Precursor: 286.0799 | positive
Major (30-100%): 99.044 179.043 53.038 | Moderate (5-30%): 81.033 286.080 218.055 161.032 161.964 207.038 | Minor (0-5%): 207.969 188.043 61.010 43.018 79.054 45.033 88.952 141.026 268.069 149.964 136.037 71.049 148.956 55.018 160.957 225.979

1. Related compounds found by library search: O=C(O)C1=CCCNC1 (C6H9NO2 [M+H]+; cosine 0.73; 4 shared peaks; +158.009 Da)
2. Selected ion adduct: [M+H-H2O]+
3. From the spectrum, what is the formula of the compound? C12H12F3N3O3
4. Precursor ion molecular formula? C12H11F3N3O2+
5. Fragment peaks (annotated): 99.044 C5H7O2+; 81.033 C5H5O+; 53.038 C4H5+
6. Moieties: carboxylic acid; amide; pyrimidine; trifluoromethyl
7. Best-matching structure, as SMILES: Cc1cc(C(F)(F)F)nc(C(=O)NCC2(C(=O)O)CC2)n1
8. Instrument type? Orbitrap ID-X
9. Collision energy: merged NCE 20/30/60
